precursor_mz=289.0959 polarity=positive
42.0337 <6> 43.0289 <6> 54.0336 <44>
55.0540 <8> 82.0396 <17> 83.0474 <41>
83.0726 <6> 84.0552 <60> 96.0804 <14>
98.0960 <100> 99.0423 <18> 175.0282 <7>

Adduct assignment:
[M+H]+
What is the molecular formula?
C10H16N4O4S
Formula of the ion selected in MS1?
C10H17N4O4S+
In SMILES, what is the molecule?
Cn1nncc1S(=O)(=O)N1CCC(C)(C)C1C(=O)O
Instrument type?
Orbitrap ID-X
Collision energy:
NCE 60%
